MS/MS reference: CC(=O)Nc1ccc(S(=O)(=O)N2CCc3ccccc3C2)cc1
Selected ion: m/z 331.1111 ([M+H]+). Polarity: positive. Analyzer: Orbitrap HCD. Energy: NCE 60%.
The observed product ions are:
dominant: m/z 65.0382 134.0596 [C8H8NO+] 132.0804 [C9H10N+] 108.0439 93.0331
intermediate: m/z 92.0491 [C6H6N+] 134.0959 [C9H12N+] 130.0647 [C9H8N+] 125.0149
